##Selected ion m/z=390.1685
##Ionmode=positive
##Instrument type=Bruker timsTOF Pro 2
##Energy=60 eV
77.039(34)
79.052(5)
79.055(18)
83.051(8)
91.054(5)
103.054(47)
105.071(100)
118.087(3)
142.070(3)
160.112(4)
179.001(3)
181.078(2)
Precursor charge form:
[M+Na]+
What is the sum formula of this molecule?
C22H25NO4
Structure, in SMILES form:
Cc1ccccc1COC(C)C(=O)N1CC(C(=O)O)C(c2ccccc2)C1
